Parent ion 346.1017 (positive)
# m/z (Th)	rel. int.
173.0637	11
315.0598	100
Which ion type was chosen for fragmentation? [M+H]+
What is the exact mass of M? 345.0947
Elemental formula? C17H16FN3O2S
Elemental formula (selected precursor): C17H17FN3O2S+
Name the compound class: Organoheterocyclic compounds > Pyrroles > Substituted pyrroles
Structure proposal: CNCc1cc(-c2ccccc2F)n(S(=O)(=O)c2cccnc2)c1
Compound: Vonoprazan
Instrument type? Orbitrap ID-X
Energy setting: NCE 15
